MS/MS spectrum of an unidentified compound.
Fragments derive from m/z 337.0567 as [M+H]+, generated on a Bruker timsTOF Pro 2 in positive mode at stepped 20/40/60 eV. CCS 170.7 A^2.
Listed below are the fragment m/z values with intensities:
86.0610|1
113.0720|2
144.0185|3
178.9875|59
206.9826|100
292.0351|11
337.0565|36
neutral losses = CH3NO (formamide (or NH3 + CO)) to 292.0351
formula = C13H12ClF3N2O3
smiles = NC(=O)C1(O)CCN(C(=O)c2ccc(Cl)c(C(F)(F)F)c2)C1
name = 1-[4-chloro-3-(trifluoromethyl)benzoyl]-3-hydroxypyrrolidine-3-carboxamide
